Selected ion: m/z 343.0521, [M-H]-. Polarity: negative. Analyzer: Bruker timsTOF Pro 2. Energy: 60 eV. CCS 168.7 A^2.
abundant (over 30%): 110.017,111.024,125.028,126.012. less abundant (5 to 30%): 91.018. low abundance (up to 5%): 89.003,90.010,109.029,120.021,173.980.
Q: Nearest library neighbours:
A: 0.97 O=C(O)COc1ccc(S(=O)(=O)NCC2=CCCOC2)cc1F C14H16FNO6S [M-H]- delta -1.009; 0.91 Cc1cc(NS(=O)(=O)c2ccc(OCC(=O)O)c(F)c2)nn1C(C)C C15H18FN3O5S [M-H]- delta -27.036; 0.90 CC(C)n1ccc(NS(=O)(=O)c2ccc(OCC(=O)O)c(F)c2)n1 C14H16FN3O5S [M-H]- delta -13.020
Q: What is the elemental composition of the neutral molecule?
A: C12H13FN4O5S
Q: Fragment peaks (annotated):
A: 91.018 C6H3O-, 89.003 C6HO-
Q: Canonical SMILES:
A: S(=O)(=O)(NCc1ncnn1C)c1ccc(OCC(=O)O)c(F)c1
Q: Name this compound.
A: 2-(2-fluoro-4-{[(1-methyl-1H-1,2,4-triazol-5-yl)methyl]sulfamoyl}phenoxy)acetic acid
